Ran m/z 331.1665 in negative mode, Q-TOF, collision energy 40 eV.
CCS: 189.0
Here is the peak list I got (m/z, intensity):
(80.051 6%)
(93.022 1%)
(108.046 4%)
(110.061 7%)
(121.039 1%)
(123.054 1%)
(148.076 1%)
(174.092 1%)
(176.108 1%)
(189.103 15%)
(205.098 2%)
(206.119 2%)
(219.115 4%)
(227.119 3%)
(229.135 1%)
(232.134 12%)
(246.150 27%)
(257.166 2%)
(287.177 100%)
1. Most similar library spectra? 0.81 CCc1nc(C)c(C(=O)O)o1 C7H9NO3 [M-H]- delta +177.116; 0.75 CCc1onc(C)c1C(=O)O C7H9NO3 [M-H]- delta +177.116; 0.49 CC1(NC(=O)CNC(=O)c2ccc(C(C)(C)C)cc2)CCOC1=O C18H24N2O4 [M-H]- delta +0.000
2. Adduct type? [M-H]-
3. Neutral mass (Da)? 332.1736
4. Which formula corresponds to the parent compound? C18H24N2O4
5. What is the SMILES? Cn1c(C(=O)O)ccc1C(=O)N1CC2(CCOCC2)C2CCCC21
